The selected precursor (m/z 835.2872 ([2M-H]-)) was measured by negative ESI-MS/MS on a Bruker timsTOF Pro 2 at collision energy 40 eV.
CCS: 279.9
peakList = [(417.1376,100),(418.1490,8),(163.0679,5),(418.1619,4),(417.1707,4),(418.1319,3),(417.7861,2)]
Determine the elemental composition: C23H22N4O2S
